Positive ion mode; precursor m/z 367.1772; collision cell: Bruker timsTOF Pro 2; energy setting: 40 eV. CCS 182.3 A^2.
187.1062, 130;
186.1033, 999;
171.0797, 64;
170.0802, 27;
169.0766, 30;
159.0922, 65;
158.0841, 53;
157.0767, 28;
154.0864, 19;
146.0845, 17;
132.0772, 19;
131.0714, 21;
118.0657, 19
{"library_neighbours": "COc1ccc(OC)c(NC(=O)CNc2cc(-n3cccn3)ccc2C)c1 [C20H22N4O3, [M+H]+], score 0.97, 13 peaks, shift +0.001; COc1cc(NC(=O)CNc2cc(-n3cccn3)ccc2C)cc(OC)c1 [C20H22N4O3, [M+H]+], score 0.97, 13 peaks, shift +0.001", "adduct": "[M+H]+", "candidate_formulas": "C13H28ClN6O2P (-0.2 ppm), C17H23FN4O4 (-1.1 ppm), C20H22N4O3 (+2.0 ppm), C18H32Cl2O3 (-8.0 ppm), C8H19F5N10O (+9.8 ppm); 66 CHNOPSFCl formulas within 10 ppm", "formula": "C20H22N4O3", "precursor_ion": "C20H23N4O3+", "fragments": "186.1033 C11H12N3+, 159.0922 C10H11N2+, 158.0841 C10H10N2+", "smiles": "c1(NCC(=O)Nc2ccc(OC)c(OC)c2)cc(-n2cccn2)ccc1C"}
